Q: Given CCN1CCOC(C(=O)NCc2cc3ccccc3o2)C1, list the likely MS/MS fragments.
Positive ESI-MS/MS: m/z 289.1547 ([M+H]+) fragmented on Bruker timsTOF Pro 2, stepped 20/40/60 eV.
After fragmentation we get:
289.155	26	C16H21N2O3+
131.050	100	C9H7O+
114.092	7	C6H12NO+
103.055	8	C8H7+
84.081	2	C5H10N+
77.039	11	C6H5+
Collision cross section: 172.4
